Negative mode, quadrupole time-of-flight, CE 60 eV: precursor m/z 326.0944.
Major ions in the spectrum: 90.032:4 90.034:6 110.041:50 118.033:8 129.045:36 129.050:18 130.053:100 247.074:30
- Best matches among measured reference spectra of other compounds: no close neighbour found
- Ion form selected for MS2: [M-H]-
- Neutral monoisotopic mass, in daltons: 327.1019
- Which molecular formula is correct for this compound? C17H14FN3O3
- Determine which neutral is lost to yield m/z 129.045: C9H8FNO3
- Equivalents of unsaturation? 12
- Molecular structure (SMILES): c1cc(C(=O)Nc2cc(C(=O)O)ccc2F)cc2nc(C)n(C)c12
- Common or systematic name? 3-(1,2-dimethyl-1H-1,3-benzodiazole-5-amido)-4-fluorobenzoic acid
